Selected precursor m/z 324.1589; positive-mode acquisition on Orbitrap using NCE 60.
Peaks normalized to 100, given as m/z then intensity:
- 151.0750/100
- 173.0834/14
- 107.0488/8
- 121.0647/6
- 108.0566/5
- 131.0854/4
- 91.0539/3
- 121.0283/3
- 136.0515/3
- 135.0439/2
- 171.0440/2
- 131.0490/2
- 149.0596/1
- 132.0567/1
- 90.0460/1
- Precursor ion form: [M+H]+
- Elemental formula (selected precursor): C20H22NO3+
- Peak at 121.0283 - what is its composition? C7H5O2+
- what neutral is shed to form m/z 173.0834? C9H11O2
- Diagnostic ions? 121.0647 = methoxybenzyl; 107.0488 = hydroxybenzyl; 91.0539 = benzyl/tropylium
- Elemental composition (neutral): C20H21NO3
- Annotation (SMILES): COc1ccc(CCc2cc(=O)c3ccccc3n2C)cc1OC
